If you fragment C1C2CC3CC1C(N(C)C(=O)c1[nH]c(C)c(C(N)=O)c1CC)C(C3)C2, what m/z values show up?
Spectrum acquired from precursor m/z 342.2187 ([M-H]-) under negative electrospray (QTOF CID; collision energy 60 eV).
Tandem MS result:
299.2133=100 108.0821=54 324.2099=43 146.0849=27 131.0612=25 342.2205=18 136.0773=17 174.0676=6 281.2020=5 121.0514=4 149.0711=2
Collision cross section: 190.6
